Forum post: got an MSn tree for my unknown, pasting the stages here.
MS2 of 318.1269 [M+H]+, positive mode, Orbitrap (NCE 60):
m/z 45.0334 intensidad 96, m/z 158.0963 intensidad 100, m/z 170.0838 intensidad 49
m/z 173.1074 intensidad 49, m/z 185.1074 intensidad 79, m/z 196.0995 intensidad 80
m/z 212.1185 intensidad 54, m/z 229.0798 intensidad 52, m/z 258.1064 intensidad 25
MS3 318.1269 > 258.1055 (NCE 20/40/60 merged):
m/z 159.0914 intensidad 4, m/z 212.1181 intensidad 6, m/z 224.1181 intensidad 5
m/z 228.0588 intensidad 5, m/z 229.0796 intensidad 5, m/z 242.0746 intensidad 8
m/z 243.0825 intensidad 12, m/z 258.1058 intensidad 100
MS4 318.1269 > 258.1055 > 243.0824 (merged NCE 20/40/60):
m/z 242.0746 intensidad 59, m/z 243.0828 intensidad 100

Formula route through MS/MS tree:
C16H20N3O2S+ -(C2H4O2)-> C14H16N3S+ -(CH3)-> C13H13N3S+
{"formula": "C16H19N3O2S", "smiles": "O(C)CC(=O)Nc1c2c(nn1-c1ccc(C)cc1C)CSC2"}
